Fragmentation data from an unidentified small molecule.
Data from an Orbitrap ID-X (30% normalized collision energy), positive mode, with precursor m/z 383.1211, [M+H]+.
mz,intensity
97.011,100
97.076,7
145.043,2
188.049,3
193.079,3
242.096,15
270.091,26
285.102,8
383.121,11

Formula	C16H22N4O3S2
Groups	amide, sulfonamide, piperidine, thiophene, imidazole
Name	1-[(1-ETHYL-1H-IMIDAZOL-4-YL)SULFONYL]-N-[(THIOPHEN-2-YL)METHYL]PIPERIDINE-4-CARBOXAMIDE
Smiles	C1CN(S(=O)(=O)c2cn(CC)cn2)CCC1C(=O)NCc1cccs1
